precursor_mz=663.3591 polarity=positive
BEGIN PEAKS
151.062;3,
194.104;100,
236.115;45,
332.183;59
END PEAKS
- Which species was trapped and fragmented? [2M+H]+
- Predicted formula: C15H21N7O2
- Precursor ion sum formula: C30H43N14O4+
- Fragment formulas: 332.183 C15H22N7O2+; 236.115 C10H14N5O2+; 194.104 C8H12N5O+
- What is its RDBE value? 9
- Please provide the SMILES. Cc1n[nH]c(C)c1C1COCCN1C(=O)c1nc2n(n1)CCCN2
- Instrument: Bruker timsTOF Pro 2
- Collision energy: 40 eV
- Collision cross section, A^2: 242.7
